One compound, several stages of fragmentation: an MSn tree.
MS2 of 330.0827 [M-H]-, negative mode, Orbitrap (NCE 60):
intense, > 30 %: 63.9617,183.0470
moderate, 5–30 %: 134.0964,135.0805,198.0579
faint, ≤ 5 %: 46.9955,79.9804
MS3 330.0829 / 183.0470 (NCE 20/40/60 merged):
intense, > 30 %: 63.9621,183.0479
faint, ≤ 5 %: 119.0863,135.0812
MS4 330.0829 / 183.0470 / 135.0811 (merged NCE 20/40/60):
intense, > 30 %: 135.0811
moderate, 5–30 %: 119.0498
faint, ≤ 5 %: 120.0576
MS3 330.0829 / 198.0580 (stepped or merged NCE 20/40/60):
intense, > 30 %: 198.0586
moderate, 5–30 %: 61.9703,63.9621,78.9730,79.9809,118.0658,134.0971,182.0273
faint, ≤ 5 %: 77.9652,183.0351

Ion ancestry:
C14H20NO4S2-, minus C5H8O2S gives C9H12NO2S-
Identify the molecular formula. C14H21NO4S2
Give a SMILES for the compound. CSCCC(NS(=O)(=O)c1ccc(C(C)C)cc1)C(=O)O
